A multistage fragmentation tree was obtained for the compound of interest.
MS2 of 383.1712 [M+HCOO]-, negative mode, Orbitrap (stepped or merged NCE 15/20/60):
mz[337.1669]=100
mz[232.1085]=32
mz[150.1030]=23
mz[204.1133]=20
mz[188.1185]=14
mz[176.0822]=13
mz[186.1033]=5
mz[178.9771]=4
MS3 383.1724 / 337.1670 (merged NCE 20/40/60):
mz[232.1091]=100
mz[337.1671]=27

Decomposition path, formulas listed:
C20H23N4O4-, minus CH2O2 gives C19H21N4O2-
Provide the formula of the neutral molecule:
C19H22N4O2
Structure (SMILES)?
O=C(Nc1cc(C2CCCC2)[nH]n1)C1CC(=O)N(c2ccccc2)C1
